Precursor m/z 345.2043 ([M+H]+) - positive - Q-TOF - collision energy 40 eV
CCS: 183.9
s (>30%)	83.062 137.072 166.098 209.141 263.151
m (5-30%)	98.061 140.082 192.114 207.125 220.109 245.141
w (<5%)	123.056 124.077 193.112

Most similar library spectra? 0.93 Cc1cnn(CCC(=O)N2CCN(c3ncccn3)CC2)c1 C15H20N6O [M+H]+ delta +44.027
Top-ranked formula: C17H24N6O2
Assign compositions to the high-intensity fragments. 209.141 C10H17N4O+; 166.098 C8H12N3O+; 83.062 C4H7N2+
Assigned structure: O=C(CCn1cc(C)cn1)N1CCN(c2nc(C)cc(OC)n2)CC1
